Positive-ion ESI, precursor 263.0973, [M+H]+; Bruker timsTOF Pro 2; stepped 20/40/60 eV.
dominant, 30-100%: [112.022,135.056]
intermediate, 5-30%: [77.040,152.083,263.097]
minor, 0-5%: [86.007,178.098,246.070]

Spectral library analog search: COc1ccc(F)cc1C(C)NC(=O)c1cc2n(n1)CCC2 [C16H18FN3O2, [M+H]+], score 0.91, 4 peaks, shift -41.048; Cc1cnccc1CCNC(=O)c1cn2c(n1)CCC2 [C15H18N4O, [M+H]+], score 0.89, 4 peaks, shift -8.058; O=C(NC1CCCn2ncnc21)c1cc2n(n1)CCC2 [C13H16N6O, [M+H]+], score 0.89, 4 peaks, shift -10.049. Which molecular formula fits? C12H14N4OS. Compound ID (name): 5-cyclopropyl-N-[(1S)-1-(1,3-thiazol-2-yl)ethyl]-1H-pyrazole-3-carboxamide. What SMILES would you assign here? CC(NC(=O)c1cc(C2CC2)[nH]n1)c1nccs1.
